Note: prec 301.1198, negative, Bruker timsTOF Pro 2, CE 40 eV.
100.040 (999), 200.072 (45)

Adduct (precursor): [M-H]-. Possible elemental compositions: C16H18N2O4 (+1.4 ppm), C10H24Cl2N4O2 (-1.8 ppm), C15H21F2O2P (+7.8 ppm); 41 CHNOPSFCl formulas within 10 ppm. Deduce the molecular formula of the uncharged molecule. C16H18N2O4. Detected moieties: carboxylic acid; amide; lactam; benzene ring. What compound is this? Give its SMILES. O=C1CCCN1c1ccc(CC(=O)NC2(C(=O)O)CC2)cc1.
